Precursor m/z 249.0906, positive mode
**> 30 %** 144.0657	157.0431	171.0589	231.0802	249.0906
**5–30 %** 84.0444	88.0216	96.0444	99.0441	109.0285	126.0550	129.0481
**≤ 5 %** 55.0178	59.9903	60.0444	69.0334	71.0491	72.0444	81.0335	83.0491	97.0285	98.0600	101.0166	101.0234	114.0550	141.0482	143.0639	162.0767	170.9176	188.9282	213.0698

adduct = [M+H]+
formula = C9H16N2O4S
neutral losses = H2O (water) to 231.0802
class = Organooxygen compounds / Carbohydrates and carbohydrate conjugates
smiles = C1(O)C(CO)OC2SC(NCC)=NC2C1O
instrument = Orbitrap ID-X
collision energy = NCE 30
